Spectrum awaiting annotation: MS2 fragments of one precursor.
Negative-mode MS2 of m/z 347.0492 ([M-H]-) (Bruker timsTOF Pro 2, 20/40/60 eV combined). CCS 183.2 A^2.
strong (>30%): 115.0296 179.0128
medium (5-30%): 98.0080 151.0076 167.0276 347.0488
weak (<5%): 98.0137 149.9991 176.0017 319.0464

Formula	C14H13ClN6OS
Rdbe	11
Smiles	Cc1cnc(C(C)NC(=O)c2ccc(-n3cnnn3)cc2Cl)s1
